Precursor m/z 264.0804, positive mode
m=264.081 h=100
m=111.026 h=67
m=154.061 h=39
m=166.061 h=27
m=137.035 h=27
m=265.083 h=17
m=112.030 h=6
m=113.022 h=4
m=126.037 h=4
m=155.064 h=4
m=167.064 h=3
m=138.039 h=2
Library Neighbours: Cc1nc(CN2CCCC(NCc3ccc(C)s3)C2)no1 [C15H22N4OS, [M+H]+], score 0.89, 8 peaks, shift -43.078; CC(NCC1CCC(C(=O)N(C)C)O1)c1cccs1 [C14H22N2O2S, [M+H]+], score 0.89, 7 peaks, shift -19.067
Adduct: [M+H]+
Candidate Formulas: C12H13N3O2S (+1.0 ppm), C9H14FN3O3S (-3.3 ppm), C7H13F4N3OS (+6.0 ppm); 28 CHNOPSFCl formulas within 10 ppm
Formula: C12H13N3O2S
Fragments: 166.061 C7H8N3O2+, 154.061 C6H8N3O2+, 111.026 C6H7S+
Smiles: s1ccc(C)c1CNC(=O)c1ccc(=O)n(C)n1
Instrument: Bruker timsTOF Pro 2
Collision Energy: 20 eV
Ccs: 167.4
